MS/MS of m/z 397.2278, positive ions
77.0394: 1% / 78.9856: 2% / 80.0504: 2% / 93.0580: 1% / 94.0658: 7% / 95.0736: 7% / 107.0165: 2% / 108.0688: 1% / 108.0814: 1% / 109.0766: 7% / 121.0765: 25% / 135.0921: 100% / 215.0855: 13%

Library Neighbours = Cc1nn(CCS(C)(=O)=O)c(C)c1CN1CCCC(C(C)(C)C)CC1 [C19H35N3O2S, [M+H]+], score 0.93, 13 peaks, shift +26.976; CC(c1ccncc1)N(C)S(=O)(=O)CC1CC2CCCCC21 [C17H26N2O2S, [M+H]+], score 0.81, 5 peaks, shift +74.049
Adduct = [M+H]+
Neutral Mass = 396.2195
Formula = C19H32N4O3S
Fragments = 135.0921 C8H11N2+, 121.0765 C7H9N2+, 109.0766 C6H9N2+, 95.0736 C6H9N+, 94.0658 C6H8N+
Groups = lactam; sulfone; tertiary amine; piperidine; pyrazole
Smiles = C1CCN(Cc2c(C)nn(CCS(C)(=O)=O)c2C)CC1N1CCCCC1=O
Instrument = Bruker timsTOF Pro 2
Collision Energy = 60 eV
Ccs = 189.9
